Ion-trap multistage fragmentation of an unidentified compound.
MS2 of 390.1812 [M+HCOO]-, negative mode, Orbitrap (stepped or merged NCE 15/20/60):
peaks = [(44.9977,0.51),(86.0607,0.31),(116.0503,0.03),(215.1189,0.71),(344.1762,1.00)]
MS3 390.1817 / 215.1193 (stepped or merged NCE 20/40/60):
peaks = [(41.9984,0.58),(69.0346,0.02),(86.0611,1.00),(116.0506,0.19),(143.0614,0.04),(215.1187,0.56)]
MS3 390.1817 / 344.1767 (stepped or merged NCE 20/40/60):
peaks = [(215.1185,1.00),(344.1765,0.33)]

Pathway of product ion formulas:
C23H24N3O3-, minus C10H9NO2 gives C13H15N2O-
C23H24N3O3-, minus CH2O2 gives C22H22N3O-
1. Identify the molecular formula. C22H23N3O
2. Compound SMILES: CCCC(=O)N(Cc1cccc2[nH]ccc12)Cc1cccc2[nH]ccc12
3. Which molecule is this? N,N-bis(1H-indol-4-ylmethyl)butanamide
